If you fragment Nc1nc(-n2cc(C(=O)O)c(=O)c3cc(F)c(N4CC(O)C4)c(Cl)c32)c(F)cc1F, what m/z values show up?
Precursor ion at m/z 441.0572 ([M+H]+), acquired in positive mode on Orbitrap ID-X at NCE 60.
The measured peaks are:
267.047,0.11 276.013,0.09 283.018,0.09 288.062,0.12 295.043,0.11 296.020,0.61 297.034,0.19 303.024,0.47 304.008,0.24 309.059,0.19 311.028,0.35 315.049,0.51 323.031,0.56 326.016,0.10 327.026,0.18 331.019,0.25 351.025,0.20 359.014,0.60 379.020,1.00 397.031,0.11
